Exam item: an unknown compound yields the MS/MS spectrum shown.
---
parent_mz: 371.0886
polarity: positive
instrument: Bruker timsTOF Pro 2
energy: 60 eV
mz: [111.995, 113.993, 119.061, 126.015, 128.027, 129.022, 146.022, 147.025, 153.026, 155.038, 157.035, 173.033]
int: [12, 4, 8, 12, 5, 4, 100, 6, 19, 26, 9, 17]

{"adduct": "[M+H]+", "formula": "C16H14ClF3N4O", "smiles": "O=C(c1ncccc1C(F)(F)F)N1CCN(c2ncccc2Cl)CC1"}
